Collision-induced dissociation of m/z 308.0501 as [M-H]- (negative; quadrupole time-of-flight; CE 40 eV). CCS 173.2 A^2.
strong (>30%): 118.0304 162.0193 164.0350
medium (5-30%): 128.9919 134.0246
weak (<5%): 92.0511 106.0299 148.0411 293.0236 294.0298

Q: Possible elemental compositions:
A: C7H15Cl2F2N5O2 (+0.9 ppm), C15H13ClFNO3 (+1.9 ppm), C14H13FNO4P (+2.4 ppm), C8H15F4N3OS2 (-6.1 ppm); 67 CHNOPSFCl formulas within 10 ppm
Q: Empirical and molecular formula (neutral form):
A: C15H13ClFNO3
Q: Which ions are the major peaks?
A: 164.0350 C8H6NO3-, 162.0193 C8H4NO3-, 118.0304 C7H4NO-
Q: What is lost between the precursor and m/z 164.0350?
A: C7H6ClF
Q: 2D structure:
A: COc1ccc(NC(=O)c2cccc(Cl)c2F)cc1CO
